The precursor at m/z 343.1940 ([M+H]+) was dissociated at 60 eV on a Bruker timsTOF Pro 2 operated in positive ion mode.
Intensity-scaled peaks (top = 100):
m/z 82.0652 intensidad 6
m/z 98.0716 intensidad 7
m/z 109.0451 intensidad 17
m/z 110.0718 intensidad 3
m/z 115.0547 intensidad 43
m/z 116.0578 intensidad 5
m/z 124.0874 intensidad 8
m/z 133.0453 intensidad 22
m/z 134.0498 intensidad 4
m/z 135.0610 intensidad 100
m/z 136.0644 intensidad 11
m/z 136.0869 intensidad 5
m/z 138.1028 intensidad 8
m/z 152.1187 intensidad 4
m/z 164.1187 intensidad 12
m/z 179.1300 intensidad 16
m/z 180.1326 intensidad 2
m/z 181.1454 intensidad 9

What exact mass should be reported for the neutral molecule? 342.1856. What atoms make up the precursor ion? C19H24FN4O+. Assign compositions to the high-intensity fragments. 164.1187 C9H14N3+; 135.0610 C9H8F+; 133.0453 C9H6F+; 115.0547 C9H7+; 109.0451 C7H6F+. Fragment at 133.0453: C9H6F+. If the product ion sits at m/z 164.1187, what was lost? C10H10FNO. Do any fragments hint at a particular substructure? 109.0451 = fluorobenzyl. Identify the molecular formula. C19H23FN4O. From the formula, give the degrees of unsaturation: 10. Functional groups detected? amide; benzene ring; piperidine; aryl fluoride. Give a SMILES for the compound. CCc1nc(C2CCN(C(=O)C3CCc4cc(F)ccc43)CC2)n[nH]1.
